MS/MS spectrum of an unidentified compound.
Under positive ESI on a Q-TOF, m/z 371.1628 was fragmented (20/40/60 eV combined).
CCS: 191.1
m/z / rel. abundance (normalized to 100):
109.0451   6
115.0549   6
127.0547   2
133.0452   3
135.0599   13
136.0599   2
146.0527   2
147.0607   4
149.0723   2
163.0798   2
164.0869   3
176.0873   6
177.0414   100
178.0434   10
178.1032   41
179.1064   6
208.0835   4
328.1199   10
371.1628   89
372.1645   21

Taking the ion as [M+H]+, the neutral mass is 371.1628 - 1.0073 = 370.1555 Da.
formula_candidates=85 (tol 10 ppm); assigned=C18H19FN6O2; error=+0.5 ppm; rdbe=12
Product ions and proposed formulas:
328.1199 C16H15FN5O2+, loss of C2H5N
178.1032 C11H13FN+, loss of C7H7N5O2
177.0414 C7H5N4O2+, loss of C11H15FN2
135.0599 C9H8F+, loss of C9H12N6O2
109.0451 C7H6F+, loss of C11H14N6O2; fluorobenzyl
Structural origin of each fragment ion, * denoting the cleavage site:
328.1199 *CC(NC(=O)c1nn(C)c2c(=O)[nH]cnc12)C(*)c1ccc(F)cc1
178.1032 *C1CCN(C)C1c1ccc(F)cc1
177.0414 *C(=O)c1nn(C)c2c(=O)[nH]cnc12
109.0451 *C(*)c1ccc(F)cc1
The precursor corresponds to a C18H19FN6O2 species with structure n1c[nH]c(=O)c2c1c(C(=O)NC1CCN(C)C1c1ccc(F)cc1)nn2C.
